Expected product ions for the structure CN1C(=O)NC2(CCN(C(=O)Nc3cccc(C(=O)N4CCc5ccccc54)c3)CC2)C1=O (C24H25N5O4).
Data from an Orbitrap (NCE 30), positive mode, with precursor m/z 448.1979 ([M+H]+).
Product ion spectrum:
146.0233|100 C8H4NO2+; 153.0654|10 C7H9N2O2+; 184.1078|73 C8H14N3O2+; 210.0870|65 C9H12N3O3+; 228.0978|55
265.0971|17 C16H13N2O2+; 329.1252|12 C16H17N4O4+; 347.1347|77
